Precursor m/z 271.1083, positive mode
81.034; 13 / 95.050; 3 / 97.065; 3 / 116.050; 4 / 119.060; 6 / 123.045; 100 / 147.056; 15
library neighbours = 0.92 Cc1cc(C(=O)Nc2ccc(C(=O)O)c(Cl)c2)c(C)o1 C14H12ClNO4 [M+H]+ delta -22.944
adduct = [M+H]+
formula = C15H14N2O3
rdbe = 10
smiles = c12ccc(NC(=O)c3cc(C)oc3C)cc1CC(=O)N2
name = 2,5-dimethyl-N-(2-oxo-2,3-dihydro-1H-indol-5-yl)furan-3-carboxamide
instrument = Bruker timsTOF Pro 2
collision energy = 40 eV
ccs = 166.7
